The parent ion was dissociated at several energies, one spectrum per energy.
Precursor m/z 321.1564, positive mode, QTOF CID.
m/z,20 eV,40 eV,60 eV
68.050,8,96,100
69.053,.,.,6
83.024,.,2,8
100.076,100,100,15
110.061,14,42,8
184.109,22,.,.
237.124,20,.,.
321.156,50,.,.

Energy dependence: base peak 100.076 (C5H10NO+) at low CE -> 68.050 (C4H6N+) at high CE.
{"adduct": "[M+H]+", "fragments": "237.124 C12H17N2O3+, 184.109 C8H14N3O2+, 110.061 C6H8NO+, 100.076 C5H10NO+, 68.050 C4H6N+", "formula": "C15H20N4O4", "smiles": "COC1CC(c2nc(C)no2)N(C(=O)Cc2c(C)noc2C)C1"}
